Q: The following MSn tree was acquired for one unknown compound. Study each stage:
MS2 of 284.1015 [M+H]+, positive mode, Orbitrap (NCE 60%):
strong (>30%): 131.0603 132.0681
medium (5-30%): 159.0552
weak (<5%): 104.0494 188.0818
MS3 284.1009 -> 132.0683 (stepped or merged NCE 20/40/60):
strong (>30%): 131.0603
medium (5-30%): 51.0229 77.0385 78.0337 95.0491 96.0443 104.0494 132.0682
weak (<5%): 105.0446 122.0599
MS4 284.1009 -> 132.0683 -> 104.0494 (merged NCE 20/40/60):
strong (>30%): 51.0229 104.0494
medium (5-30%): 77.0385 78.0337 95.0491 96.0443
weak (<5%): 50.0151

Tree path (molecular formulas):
C13H13F3N3O+ -(C5H5F3NO)-> C8H8N2+ -(CH2N)-> C7H6N+
1. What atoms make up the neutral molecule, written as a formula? C13H12F3N3O
2. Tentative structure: O=C(Cc1c[nH]c2ncccc12)N1CC(C(F)(F)F)C1
